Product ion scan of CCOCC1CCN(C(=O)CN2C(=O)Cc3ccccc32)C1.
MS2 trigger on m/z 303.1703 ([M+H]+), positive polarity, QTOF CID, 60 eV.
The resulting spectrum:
91.055 28 C7H7+
117.058 6 C8H7N+
118.066 100 C8H8N+
CCS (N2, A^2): 169.8
